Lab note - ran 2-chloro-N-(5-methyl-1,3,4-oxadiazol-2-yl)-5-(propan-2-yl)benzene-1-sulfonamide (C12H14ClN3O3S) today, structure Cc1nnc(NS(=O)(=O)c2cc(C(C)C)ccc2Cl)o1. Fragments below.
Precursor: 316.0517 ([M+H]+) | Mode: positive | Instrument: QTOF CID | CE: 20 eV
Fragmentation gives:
115.0548 2
117.0705 6
125.0161 3
153.0469 21
181.0531 34
217.0089 35
316.0523 100
CCS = 243.9
